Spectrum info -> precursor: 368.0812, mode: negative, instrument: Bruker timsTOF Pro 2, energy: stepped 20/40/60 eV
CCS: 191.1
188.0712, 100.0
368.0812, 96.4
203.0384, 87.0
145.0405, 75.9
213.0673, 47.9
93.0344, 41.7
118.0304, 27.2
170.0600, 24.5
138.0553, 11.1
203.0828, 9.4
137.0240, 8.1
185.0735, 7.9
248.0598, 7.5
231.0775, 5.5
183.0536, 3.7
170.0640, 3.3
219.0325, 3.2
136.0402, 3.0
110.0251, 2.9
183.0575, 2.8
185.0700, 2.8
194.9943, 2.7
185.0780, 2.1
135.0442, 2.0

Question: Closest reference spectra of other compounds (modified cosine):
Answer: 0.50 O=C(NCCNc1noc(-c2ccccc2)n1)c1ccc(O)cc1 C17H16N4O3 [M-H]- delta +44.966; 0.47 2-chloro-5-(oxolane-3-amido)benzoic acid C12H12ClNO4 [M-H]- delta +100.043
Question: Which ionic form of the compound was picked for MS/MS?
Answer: [M-H]-
Question: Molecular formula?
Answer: C19H16ClN3O3
Question: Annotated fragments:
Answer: 219.0325 C11H8ClN2O-; 188.0712 C11H10NO2-; 145.0405 C8H5N2O-; 138.0553 C7H8NO2-; 118.0304 C7H4NO-; 93.0344 C6H5O-
Question: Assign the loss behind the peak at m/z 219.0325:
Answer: C8H7NO2
Question: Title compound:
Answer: 2-{2-[3-(3-chlorophenyl)-1,2,4-oxadiazol-5-yl]pyrrolidine-1-carbonyl}phenol
Question: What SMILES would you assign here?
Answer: C1CCN(C(=O)c2ccccc2O)C1c1nc(-c2cccc(Cl)c2)no1
